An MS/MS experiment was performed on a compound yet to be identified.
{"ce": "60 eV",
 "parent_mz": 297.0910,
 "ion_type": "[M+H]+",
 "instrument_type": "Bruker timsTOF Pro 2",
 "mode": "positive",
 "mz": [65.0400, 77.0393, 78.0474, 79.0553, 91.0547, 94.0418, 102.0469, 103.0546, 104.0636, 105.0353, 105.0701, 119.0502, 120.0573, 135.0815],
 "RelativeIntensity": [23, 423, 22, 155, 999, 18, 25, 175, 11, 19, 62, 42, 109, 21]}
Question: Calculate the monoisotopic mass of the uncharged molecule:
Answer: 296.0831
Question: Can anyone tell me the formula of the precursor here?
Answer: C13H17N2O4S+
Question: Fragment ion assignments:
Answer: 120.0573 C8H8O+; 105.0701 C8H9+; 103.0546 C8H7+; 91.0547 C7H7+; 77.0393 C6H5+
Question: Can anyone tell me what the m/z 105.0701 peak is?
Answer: C8H9+
Question: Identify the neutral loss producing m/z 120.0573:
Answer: C5H9N2O3S
Question: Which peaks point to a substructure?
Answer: 77.0393 = phenyl
Question: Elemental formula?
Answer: C13H16N2O4S
Question: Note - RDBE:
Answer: 7
Question: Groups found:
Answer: methoxy, sulfonamide, benzene ring
Question: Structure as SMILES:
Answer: COc1c(C)cc(C)cc1S(=O)(=O)Nc1cnoc1C
